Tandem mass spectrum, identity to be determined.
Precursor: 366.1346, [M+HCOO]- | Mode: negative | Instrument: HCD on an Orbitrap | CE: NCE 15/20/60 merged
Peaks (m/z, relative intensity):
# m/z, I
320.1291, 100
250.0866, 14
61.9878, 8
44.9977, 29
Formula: C20H19NO3
Smiles: Cc1c(C(=O)c2ccccc2)oc2cc(NC(=O)C(C)C)ccc12
